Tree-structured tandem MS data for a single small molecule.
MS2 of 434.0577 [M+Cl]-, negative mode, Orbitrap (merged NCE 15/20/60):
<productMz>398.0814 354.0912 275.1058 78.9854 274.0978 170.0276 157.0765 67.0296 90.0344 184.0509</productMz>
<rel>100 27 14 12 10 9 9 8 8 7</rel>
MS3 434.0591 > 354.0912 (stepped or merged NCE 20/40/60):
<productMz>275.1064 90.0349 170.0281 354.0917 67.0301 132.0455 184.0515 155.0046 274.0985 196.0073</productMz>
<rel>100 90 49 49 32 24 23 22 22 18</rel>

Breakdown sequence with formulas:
C19H17ClN3O5S- -(CHClO2)-> C18H16N3O3S-
formula	C19H17N3O5S
smiles	O=C(Nc1cc(C(=O)O)cc(S(C)(=O)=O)c1)c1ccc(Cn2cccn2)cc1
